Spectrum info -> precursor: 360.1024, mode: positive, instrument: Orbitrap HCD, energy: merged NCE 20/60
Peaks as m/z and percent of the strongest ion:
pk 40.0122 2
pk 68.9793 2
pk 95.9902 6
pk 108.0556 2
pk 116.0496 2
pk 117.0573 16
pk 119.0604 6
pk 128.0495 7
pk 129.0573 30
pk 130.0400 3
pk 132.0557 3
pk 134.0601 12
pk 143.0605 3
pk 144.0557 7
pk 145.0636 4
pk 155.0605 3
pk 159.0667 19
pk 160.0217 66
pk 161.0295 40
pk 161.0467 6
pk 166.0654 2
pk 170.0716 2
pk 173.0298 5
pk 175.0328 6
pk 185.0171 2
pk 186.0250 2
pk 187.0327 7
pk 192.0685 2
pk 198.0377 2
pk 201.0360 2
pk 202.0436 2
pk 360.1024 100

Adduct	[M+H]+
Neutral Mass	359.0953
Formula	C18H13N7S
Fragments	161.0295 C9H7NS+; 160.0217 C9H6NS+; 129.0573 C9H7N+; 128.0495 C9H6N+
Smiles	Cn1cc(-c2ccc3nnc(Sc4ccc5ncccc5c4)n3n2)cn1
